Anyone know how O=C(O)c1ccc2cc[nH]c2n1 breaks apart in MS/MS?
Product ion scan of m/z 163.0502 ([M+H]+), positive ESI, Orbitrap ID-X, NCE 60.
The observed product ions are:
# large (30-100%)
90.0335,117.0444 [C7H5N2+],135.0549 [C7H7N2O+]
# medium (5-30%)
63.0226
# small (0-5%)
65.0383,80.0491,81.0331,108.0441
